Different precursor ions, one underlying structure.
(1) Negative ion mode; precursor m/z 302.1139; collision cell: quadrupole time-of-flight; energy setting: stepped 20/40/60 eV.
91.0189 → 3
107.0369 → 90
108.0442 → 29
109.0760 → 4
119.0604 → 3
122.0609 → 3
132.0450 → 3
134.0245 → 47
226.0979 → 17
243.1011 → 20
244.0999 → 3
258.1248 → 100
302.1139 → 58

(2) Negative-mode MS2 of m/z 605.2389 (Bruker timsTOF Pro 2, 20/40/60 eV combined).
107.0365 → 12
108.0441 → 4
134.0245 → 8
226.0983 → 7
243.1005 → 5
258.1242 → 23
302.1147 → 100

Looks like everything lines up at 303.1212 from 302.1139 as [M-H]-, 303.1231 from 605.2389 as [2M-H]- neutral.
{"formula": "C15H17N3O4", "fragments": "from the [M-H]- precursor, 258.1248 C14H16N3O2-; 226.0979 C13H12N3O-; 134.0245 C7H4NO2-; 109.0760 C6H9N2-; 108.0442 C6H6NO-", "smiles": "COc1cc(C(=O)O)ccc1NC(=O)CCc1cnn(C)c1"}
